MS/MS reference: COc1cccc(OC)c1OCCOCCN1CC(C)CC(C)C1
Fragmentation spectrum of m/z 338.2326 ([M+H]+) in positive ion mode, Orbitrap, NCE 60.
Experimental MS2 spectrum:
**above 30% of base peak** 55.0540 [C4H7+] / 140.1429 [C9H18N+]
**5-30%** 69.0695 [C5H9+] / 126.1273 [C8H16N+] / 58.0648 [C3H8N+] / 83.0851 [C6H11+] / 44.0493 [C2H6N+] / 97.1008 [C7H13+] / 112.1116 [C7H14N+] / 56.0492 [C3H6N+] / 98.0960 [C6H12N+] / 72.0804 [C4H10N+]
**below 5%** 84.0804 [C5H10N+] / 70.0647 [C4H8N+]
